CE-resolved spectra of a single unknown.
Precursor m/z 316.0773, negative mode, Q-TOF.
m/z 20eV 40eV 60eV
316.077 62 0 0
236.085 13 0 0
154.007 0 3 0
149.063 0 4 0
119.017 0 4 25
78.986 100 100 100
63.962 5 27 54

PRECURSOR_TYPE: [M-H]-. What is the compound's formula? C14H20ClNO3S. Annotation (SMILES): CCC(CC)(CNC(=O)c1cccc(Cl)c1)S(C)(=O)=O. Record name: 3-chloro-N-(2-ethyl-2-methanesulfonylbutyl)benzamide.
